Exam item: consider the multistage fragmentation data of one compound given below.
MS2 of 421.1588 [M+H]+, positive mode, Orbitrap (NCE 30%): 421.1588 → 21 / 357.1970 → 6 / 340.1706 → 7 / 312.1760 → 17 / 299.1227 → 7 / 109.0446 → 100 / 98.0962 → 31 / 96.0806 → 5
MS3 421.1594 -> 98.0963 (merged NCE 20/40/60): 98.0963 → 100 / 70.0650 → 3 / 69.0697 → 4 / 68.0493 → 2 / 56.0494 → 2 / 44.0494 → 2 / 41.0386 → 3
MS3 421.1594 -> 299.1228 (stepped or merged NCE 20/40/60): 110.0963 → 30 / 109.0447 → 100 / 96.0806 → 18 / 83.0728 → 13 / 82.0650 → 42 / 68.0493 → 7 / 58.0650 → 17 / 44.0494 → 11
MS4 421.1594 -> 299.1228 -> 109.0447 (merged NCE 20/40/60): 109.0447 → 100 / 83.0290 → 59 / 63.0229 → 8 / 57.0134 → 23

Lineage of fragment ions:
C21H26FN2O4S+ -(C15H14FNO4S)-> C6H12N+
C21H26FN2O4S+ -(C7H6O2)-> C14H20FN2O2S+ -(C7H14N2O2S)-> C7H6F+
Formula	C21H25FN2O4S
Smiles	c1(CS(=O)(=O)NCC2CCN(C(=O)COc3ccccc3)CC2)cccc(F)c1
